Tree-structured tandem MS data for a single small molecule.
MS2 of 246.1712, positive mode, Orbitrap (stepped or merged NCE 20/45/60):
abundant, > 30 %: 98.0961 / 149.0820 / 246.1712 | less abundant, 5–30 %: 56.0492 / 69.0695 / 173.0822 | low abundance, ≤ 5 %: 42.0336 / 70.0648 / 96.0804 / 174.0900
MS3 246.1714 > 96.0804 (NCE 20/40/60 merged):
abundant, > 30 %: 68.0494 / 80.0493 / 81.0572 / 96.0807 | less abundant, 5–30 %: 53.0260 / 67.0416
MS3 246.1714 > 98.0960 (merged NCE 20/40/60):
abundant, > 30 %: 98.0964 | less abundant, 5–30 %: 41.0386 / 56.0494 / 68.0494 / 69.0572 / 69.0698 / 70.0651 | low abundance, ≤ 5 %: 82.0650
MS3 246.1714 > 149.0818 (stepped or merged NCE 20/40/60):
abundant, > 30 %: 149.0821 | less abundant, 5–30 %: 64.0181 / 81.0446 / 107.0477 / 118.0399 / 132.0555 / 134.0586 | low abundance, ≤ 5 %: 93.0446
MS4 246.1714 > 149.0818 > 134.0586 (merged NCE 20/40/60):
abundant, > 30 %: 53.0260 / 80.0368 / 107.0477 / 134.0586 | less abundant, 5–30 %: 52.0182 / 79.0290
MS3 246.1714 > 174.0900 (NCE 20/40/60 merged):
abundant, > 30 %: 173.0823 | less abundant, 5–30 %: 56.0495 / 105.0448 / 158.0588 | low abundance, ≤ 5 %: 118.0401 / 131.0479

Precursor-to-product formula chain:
C13H20N5+ -(C7H10N4)-> C6H10N+
C13H20N5+ -(C7H8N4)-> C6H12N+
C13H20N5+ -(C6H11N)-> C7H9N4+ -(CH3)-> C6H6N4+
C13H20N5+ -(C4H10N)-> C9H10N4+
Q: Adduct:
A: [M+H]+
Q: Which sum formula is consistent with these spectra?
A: C13H19N5
Q: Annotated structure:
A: CC1CCNCC1N(C)c1ncnc2[nH]ccc12
